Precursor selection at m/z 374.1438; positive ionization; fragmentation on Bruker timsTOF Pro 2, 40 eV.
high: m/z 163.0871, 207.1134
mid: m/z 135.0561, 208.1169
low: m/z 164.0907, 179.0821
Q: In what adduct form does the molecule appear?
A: [M+H]+
Q: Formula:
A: C15H18F3N5O3
Q: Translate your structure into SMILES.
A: CCn1nc(C(=O)NCc2nc(C(F)(F)F)no2)c2c1C(C)OC(C)C2
